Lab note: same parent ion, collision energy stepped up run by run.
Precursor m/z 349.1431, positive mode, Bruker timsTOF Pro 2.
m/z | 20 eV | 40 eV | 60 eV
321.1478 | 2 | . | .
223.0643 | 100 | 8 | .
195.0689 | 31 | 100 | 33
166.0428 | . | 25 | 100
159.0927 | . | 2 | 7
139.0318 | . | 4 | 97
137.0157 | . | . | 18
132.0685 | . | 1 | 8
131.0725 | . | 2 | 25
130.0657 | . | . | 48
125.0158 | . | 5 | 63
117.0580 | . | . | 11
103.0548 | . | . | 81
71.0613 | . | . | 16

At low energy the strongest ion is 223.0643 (C11H12ClN2O+), but at high energy 166.0428 (C9H9ClN+) outgrows it.
How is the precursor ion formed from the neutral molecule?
[M+H]+
Determine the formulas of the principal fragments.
223.0643 C11H12ClN2O+; 195.0689 C10H12ClN2+; 166.0428 C9H9ClN+; 137.0157 C8H6Cl+; 131.0725 C9H9N+; 130.0657 C9H8N+; 125.0158 C7H6Cl+; 117.0580 C8H7N+
Q: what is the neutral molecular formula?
C17H21ClN4O2
Molecular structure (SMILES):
CCCCc1noc(CN2CCNC(=O)C2c2ccccc2Cl)n1
